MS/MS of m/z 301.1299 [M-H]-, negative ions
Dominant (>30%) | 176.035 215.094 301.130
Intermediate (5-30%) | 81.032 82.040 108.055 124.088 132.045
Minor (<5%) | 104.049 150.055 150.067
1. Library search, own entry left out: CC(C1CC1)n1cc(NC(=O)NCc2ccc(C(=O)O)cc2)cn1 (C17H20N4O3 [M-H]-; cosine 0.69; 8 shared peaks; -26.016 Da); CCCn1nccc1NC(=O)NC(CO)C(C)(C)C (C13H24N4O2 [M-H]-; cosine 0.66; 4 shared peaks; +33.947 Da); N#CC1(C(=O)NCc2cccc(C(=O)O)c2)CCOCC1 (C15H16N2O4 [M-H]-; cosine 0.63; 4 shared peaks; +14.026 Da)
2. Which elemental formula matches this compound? C15H18N4O3
3. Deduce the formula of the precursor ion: C15H17N4O3-
4. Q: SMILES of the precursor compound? CC(C)n1cc(NC(=O)NCc2cccc(C(=O)O)c2)cn1
5. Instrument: Bruker timsTOF Pro 2
6. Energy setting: stepped 20/40/60 eV
7. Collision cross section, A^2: 186.9
